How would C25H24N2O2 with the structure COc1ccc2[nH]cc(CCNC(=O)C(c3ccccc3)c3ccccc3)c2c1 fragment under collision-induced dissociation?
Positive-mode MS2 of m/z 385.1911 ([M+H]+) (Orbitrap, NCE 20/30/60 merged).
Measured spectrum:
131.0728 5 C9H9N+
143.0729 7 C10H9N+
152.0620 5
159.0678 23 C10H9NO+
165.0700 6 C13H9+
166.0777 2 C13H10+
167.0856 32 C13H11+
174.0913 100 C11H12NO+
191.1177 7 C11H15N2O+
212.1070 5 C14H14NO+
368.1640 3 C25H22NO2+
385.1905 6 C25H25N2O2+
